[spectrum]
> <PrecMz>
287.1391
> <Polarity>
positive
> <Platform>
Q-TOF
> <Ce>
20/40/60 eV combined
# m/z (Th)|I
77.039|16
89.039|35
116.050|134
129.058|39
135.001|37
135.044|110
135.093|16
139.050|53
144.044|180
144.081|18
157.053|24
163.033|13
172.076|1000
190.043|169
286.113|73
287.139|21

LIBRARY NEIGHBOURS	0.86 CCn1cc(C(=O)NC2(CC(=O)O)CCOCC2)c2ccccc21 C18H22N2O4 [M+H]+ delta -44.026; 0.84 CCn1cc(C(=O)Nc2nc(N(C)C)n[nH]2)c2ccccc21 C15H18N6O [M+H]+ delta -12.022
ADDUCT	[M+H-NH3]+
CANDIDATE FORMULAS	C16H21N3O3 (+0.3 ppm), C14H26NO4P (-5.2 ppm), C12H17N9O (+9.1 ppm); 21 CHNOPSFCl formulas within 10 ppm
FORMULA	C16H21N3O3
SMILES	CCn1cc(C(=O)N(CCOC)CC(N)=O)c2ccccc21
